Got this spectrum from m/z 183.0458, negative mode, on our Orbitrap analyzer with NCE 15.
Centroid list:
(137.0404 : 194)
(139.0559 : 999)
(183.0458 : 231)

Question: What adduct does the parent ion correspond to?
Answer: [M-H]-
Question: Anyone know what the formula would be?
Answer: C9H9FO3
Question: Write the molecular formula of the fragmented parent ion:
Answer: C9H8FO3-
Question: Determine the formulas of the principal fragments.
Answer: 139.0559 C8H8FO-, 137.0404 C8H6FO-
Question: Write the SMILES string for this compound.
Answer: O=C(O)C(C)(O)c1cccc(F)c1
